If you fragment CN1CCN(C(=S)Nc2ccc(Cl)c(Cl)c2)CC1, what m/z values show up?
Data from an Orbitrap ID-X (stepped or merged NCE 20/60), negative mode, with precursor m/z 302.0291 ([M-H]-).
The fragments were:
# ABUNDANT, 30-100%
302.0290, 57.9751
# LESS ABUNDANT, 5-30%
201.9282, 165.9516
# LOW ABUNDANCE, 0-5%
176.9330
